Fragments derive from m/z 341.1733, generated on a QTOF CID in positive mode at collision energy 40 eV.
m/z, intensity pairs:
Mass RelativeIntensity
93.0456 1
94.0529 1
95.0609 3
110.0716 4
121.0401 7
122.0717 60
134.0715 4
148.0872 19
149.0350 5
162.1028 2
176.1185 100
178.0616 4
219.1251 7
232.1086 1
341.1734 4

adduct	[M+H]+
precursor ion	C17H21N6O2+
fragments	219.1251 C11H15N4O+, 176.1185 C10H14N3+, 148.0872 C8H10N3+, 122.0717 C6H8N3+, 121.0401 C6H5N2O+
formula	C17H20N6O2
rdbe	11
smiles	n1nc(C)ccc1NCC1CCCN1C(=O)c1ccc(C(N)=O)cn1
